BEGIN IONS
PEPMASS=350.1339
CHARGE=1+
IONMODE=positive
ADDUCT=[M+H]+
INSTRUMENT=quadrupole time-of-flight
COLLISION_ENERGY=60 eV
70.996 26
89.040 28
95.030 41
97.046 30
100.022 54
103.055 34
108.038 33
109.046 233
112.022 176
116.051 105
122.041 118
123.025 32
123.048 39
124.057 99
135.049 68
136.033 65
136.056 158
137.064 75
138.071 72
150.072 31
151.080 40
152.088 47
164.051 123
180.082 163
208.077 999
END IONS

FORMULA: C17H20FN3O2S
GROUPS: amide; aniline nitrogen; benzene ring; morpholine; thiazole; aryl fluoride
SMILES: Cc1ncc(CN(C)C(=O)c2ccc(N3CCOCC3)c(F)c2)s1
